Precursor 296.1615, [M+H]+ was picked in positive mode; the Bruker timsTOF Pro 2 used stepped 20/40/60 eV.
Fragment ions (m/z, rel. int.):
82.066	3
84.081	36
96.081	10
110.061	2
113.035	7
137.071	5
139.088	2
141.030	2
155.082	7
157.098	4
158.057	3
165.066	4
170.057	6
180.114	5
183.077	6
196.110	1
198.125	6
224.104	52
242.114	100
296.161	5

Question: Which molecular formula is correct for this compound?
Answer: C14H21N3O4
Question: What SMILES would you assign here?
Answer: C1CC1COC1CCCN(C(=O)Cn2nc(C)oc2=O)C1
